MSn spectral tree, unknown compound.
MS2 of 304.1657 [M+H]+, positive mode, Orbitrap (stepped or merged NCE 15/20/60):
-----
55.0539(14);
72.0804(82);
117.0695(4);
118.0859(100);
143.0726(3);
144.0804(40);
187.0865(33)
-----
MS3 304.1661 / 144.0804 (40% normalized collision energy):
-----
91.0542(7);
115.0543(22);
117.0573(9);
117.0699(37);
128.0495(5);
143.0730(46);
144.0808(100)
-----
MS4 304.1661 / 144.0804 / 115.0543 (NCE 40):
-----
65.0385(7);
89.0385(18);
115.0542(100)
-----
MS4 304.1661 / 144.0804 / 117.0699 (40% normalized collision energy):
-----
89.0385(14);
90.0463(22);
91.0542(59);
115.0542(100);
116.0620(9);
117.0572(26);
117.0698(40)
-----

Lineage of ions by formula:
C16H22N3O3+, minus C6H12N2O3 gives C10H10N+, minus CH3N gives C9H7+
C16H22N3O3+, minus C6H12N2O3 gives C10H10N+, minus CHN gives C9H9+
Q: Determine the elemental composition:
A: C16H21N3O3
Q: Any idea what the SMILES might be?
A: CC(C)C(NC(=O)NCCc1c[nH]c2ccccc12)C(=O)O
